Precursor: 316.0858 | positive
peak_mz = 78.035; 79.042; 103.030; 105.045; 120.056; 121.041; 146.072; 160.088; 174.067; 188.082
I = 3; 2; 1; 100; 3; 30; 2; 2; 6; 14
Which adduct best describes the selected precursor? [M+H]+. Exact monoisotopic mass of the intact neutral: 315.0775. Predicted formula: C16H14ClN3O2. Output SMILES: CC(C)(Oc1ccc(Cl)cc1)c1nc(-c2ccncc2)no1. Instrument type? Bruker timsTOF Pro 2. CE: 60 eV.
